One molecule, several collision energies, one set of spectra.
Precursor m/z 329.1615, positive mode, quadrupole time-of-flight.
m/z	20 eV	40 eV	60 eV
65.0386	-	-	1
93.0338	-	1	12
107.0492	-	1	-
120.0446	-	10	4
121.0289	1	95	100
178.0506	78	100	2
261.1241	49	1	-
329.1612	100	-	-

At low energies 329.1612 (C17H21N4O3+) dominates the spectrum; 121.0289 (C7H5O2+) does so at high energies.
ADDUCT: [M+H]+
FRAGMENTS: 261.1241 C14H17N2O3+; 178.0506 C9H8NO3+; 121.0289 C7H5O2+; 93.0338 C6H5O+
FORMULA: C17H20N4O3
SMILES: c1cc(C(=O)N2CCCC(n3ccnc3)C2)ccc1OCC(N)=O
